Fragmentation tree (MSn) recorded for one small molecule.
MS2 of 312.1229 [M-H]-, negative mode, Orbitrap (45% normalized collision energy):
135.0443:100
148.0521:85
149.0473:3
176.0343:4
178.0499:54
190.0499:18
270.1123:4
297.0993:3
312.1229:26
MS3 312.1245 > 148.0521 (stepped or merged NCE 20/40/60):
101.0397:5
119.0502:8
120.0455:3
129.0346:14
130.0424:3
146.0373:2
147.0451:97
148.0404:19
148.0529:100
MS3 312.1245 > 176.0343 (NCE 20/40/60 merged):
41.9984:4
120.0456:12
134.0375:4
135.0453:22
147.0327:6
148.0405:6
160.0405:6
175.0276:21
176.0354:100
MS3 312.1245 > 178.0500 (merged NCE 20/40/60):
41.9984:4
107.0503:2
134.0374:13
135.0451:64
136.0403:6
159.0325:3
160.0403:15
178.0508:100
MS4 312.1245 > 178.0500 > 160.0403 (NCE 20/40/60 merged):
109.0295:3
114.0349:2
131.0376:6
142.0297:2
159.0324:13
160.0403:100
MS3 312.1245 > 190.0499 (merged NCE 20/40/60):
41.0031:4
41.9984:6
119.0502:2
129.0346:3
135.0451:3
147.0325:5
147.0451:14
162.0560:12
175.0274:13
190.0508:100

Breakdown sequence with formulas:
C18H18NO4- -(C9H10NO2)-> C9H8O2-
C18H18NO4- -(C9H12O)-> C9H6NO3-
C18H18NO4- -(C9H10O)-> C9H8NO3- -(H2O)-> C9H6NO2-
C18H18NO4- -(C8H10O)-> C10H8NO3-
Q: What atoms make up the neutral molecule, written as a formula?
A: C18H19NO4
Q: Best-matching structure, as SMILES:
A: COc1ccc(CCNC(=O)C=Cc2ccc(O)c(O)c2)cc1
Q: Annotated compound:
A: N-Caffeoyl O-methyltyramine
